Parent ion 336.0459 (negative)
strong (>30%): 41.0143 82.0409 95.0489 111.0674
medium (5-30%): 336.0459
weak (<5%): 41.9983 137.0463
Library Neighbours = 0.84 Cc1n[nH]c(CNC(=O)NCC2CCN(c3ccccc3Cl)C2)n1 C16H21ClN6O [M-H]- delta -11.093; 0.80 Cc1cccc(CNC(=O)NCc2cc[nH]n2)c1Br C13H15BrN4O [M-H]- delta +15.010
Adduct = [M-H]-
Neutral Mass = 337.0538
Formula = C13H16BrN5O
Fragments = 111.0674 C4H7N4-, 95.0489 C4H5N3-, 82.0409 C3H4N3-
Diagnostic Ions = 41.9983 = cyanate
Smiles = Cc1nc(CNC(=O)NC(C)c2ccc(Br)cc2)n[nH]1
Instrument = Orbitrap ID-X, MSn scans merged into one pseudo-MS2
Collision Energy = NCE 15/20/40/60 merged
